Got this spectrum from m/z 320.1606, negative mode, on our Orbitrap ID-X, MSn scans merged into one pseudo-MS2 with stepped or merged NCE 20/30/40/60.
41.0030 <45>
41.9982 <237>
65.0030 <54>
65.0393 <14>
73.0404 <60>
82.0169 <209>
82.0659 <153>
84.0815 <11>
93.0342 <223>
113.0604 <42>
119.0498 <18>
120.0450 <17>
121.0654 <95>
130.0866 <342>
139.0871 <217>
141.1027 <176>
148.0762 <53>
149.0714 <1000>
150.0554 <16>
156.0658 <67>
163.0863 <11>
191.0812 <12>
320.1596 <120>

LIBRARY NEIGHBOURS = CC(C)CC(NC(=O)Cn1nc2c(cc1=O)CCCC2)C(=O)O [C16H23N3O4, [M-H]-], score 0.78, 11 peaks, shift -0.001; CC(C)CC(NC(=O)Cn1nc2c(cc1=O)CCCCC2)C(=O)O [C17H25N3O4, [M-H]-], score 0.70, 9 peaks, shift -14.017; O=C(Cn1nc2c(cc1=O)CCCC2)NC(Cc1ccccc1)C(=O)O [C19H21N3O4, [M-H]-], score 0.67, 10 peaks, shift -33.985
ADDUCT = [M-H]-
NEUTRAL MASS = 321.1689
CANDIDATE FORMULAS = C11H24ClN7O2 (-0.4 ppm), C15H26F2NO2P (+3.0 ppm), C16H23N3O4 (-3.1 ppm); 12 CHNOPSFCl formulas within 5 ppm
FORMULA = C16H23N3O4
SMILES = CCC(C)C(NC(=O)Cn1nc2c(cc1=O)CCCC2)C(=O)O
